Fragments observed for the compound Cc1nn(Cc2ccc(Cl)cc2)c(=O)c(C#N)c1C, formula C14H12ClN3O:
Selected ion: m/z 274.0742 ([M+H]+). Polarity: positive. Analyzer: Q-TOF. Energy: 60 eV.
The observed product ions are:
> 30 %	125.016 89.039
5–30 %	99.000 90.046
≤ 5 %	72.984 63.024
CCS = 162.3
